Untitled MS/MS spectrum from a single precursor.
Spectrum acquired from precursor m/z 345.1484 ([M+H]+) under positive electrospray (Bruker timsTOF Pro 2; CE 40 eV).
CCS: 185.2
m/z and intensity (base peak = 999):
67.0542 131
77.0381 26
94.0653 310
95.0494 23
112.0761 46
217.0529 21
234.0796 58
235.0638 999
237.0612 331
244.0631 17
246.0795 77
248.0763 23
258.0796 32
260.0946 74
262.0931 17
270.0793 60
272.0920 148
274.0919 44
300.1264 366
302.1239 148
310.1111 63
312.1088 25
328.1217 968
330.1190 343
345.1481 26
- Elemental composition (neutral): C18H21ClN4O
- Can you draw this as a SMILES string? Cc1c(-c2ccc(Cl)cc2)nnc(N2CCCC(C(N)=O)C2)c1C
- Structure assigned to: 1-[6-(4-chlorophenyl)-4,5-dimethylpyridazin-3-yl]piperidine-3-carboxamide
